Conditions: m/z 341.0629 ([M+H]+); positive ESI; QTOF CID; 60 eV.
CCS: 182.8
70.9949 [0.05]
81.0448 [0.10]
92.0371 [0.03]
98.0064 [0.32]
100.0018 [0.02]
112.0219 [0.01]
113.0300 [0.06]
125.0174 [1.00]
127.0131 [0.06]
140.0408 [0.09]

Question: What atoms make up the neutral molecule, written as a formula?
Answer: C14H16N2O4S2
Question: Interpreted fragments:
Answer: 140.0408 C6H8N2S+, 125.0174 C5H5N2S+, 92.0371 C5H4N2+
Question: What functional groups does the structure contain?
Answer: methoxy, sulfonamide, thioether, benzene ring, pyridine
Question: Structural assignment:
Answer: c1(OC)cc(S(=O)(=O)Nc2ccc(SC)nc2)ccc1OC
